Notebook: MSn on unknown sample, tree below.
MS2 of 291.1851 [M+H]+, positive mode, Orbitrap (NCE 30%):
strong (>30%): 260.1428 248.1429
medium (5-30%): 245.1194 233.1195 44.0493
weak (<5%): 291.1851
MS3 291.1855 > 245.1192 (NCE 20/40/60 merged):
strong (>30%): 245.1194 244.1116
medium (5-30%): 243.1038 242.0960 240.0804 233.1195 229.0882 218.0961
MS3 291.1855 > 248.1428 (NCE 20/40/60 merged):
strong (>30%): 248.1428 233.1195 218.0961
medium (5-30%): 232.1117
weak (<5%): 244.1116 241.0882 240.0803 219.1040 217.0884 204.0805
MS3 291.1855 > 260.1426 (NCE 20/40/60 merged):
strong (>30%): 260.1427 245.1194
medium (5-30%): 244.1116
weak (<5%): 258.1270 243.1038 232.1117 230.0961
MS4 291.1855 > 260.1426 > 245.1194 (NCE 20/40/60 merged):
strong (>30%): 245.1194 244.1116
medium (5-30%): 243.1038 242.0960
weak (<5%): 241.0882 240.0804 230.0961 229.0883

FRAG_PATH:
C20H23N2+ -(C2H8N)-> C18H15N+
C20H23N2+ -(C2H5N)-> C18H18N+
C20H23N2+ -(CH5N)-> C19H18N+ -(CH3)-> C18H15N+
Q: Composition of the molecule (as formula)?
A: C20H22N2
Q: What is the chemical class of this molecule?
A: Organoheterocyclic compounds / Benzocycloheptapyridines
Q: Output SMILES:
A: c1cccc2c1CCc1cccnc1C2=C1CCN(C)CC1
Q: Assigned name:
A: Azatadine
